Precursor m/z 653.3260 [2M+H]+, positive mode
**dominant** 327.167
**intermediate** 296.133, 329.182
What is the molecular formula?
C17H21F3N2O
MS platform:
Bruker timsTOF Pro 2
CE:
40 eV
Collision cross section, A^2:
262.0
